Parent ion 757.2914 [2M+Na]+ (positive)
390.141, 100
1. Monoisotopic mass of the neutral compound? 367.1508
2. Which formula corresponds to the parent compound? C18H20F3N3O2
3. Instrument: Bruker timsTOF Pro 2
4. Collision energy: 40 eV
5. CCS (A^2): 261.7
